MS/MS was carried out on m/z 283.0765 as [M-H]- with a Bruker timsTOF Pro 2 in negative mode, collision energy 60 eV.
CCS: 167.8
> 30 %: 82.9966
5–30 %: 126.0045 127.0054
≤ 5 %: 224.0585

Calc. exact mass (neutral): 284.0831. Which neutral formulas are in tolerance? C12H16N2O4S (+2.5 ppm), C10H18F2N2OS2 (+3.2 ppm), C10H13FN6OS (-6.3 ppm), C11H19F2O2PS (+9.3 ppm); 41 CHNOPSFCl formulas within 10 ppm. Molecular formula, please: C12H16N2O4S. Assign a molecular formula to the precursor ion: C12H15N2O4S-. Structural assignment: COC1(CNC(=O)c2cc(C(N)=O)cs2)CCOC1. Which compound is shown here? N2-[(3-methoxyoxolan-3-yl)methyl]thiophene-2,4-dicarboxamide.
